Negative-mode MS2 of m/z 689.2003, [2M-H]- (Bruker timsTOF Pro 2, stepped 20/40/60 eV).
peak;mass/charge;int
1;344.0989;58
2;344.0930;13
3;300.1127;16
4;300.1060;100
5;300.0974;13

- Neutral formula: C18H19NO4S
- In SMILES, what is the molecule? COc1ccccc1CC1CCCN1C(=O)c1ccc(C(=O)O)s1
